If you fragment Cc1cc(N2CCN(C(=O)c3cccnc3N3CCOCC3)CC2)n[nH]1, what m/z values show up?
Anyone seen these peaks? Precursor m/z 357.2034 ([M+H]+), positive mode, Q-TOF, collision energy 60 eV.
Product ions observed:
Large (> 30 %) at m/z 92.0498	133.0762	145.0761	161.0713.
Medium (5–30 %) at m/z 78.0345	91.0542	116.0499	117.0575	118.0582	119.0607	132.0682	133.0400.
